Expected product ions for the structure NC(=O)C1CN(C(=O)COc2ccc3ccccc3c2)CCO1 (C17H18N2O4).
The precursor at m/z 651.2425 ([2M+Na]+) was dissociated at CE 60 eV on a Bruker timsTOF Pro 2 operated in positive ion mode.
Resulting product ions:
abundant, 30-100%: m/z 337.1161 [C17H18N2NaO4+]
less abundant, 5-30%: m/z 121.0497, 222.0547 [C14H8NO2+]
low abundance, 0-5%: m/z 153.0633 [C5H10N2NaO2+]
CCS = 237.2
